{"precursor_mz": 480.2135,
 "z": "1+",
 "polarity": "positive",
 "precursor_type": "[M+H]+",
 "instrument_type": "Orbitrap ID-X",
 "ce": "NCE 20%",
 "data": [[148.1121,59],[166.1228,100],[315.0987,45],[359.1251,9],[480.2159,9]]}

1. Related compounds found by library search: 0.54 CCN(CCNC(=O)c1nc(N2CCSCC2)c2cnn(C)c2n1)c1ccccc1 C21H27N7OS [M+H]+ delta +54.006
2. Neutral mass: 479.2056
3. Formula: C26H29N3O6
4. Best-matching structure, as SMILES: COC(=O)C1=C(C)NC(C)=C(C(=O)OCCN(C)Cc2ccccc2)C1c1cccc([N+](=O)[O-])c1
5. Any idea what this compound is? Nicardipine
